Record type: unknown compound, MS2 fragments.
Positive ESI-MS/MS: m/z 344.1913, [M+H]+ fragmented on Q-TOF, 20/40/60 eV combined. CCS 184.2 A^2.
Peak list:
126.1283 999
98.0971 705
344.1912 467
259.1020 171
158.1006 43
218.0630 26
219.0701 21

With [M+H]+ as the ion type, we get M = 344.1913 - 1.0073 = 343.1840.
36 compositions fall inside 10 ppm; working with C18H25N5S (+2.8 ppm; RDBE 9).
Assigned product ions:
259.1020 C13H15N4S+, loss of piperidine (C5H11N)
158.1006 C8H16NS+, loss of C10H10N4
126.1283 C8H16N+, loss of C10H10N4S
98.0971 C6H12N+, loss of C12H14N4S
Here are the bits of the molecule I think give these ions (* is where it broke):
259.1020 *CCCSc1nnc(-c2cccnc2)n1CC=C
158.1006 *SCCCN1CCCCC1
126.1283 *CCCN1CCCCC1
98.0971 *CN1CCCCC1
Assigned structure C=CCn1c(SCCCN2CCCCC2)nnc1-c1cccnc1; molecular formula C18H25N5S.
